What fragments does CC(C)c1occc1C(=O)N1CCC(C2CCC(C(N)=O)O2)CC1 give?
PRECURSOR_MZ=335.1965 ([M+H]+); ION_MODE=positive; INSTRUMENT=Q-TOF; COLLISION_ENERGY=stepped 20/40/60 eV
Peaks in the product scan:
- 79.055 ... 60 [C6H7+]
- 81.070 ... 60 [C6H9+]
- 91.055 ... 26 [C7H7+]
- 94.042 ... 27 [C6H6O+]
- 109.029 ... 23 [C6H5O2+]
- 109.065 ... 33 [C7H9O+]
- 122.037 ... 26 [C7H6O2+]
- 137.060 ... 1000 [C8H9O2+]
- 335.197 ... 536 [C18H27N2O4+]
